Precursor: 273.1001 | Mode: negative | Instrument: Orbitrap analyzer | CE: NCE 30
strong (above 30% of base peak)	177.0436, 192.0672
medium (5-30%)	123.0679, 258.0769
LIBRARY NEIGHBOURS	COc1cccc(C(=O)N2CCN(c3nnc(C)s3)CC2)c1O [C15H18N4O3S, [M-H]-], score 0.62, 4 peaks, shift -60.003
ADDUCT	[M-H]-
NEUTRAL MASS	274.1066
FORMULA	C13H14N4O3
FRAGMENTS	258.0769 C12H10N4O3-; 192.0672 C10H10NO3-; 177.0436 C9H7NO3-; 123.0679 C5H7N4-
RDBE	9
SMILES	COc1ccc(O)c(C(=O)N2CCn3cnnc3C2)c1
